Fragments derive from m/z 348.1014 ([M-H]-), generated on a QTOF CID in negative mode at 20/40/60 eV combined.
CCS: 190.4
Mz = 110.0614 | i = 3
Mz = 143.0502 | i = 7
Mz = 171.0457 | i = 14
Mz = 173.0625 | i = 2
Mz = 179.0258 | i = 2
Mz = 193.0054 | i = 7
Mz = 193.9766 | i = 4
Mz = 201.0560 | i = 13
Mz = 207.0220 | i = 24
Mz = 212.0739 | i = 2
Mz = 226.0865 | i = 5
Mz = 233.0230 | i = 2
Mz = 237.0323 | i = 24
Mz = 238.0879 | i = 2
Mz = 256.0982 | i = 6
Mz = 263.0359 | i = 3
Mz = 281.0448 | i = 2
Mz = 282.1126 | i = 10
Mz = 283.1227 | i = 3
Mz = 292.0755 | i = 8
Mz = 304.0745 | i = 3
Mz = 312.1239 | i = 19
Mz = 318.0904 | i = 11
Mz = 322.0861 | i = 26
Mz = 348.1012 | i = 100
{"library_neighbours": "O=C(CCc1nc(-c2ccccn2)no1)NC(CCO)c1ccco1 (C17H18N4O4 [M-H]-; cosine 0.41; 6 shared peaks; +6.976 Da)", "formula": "C18H20ClNO4", "precursor_ion": "C18H19ClNO4-", "name": "9-chloro-N-[1-(oxan-4-yl)prop-2-yn-1-yl]-3,4-dihydro-2H-1,5-benzodioxepine-7-carboxamide", "smiles": "C#CC(NC(=O)c1cc(Cl)c2c(c1)OCCCO2)C1CCOCC1"}
